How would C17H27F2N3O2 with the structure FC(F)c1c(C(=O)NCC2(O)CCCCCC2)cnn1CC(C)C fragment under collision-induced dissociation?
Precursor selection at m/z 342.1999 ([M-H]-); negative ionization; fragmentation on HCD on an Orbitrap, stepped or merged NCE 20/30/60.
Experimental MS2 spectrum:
41.9981 <0.15> CNO-
50.0031 <0.11>
67.0297 <0.11>
133.0277 <0.18>
134.0971 <0.11> C9H12N-
173.0890 <0.39> C8H11F2N2-
190.0980 <0.20> C10H12N3O-
342.1994 <1.00> C17H26F2N3O2-
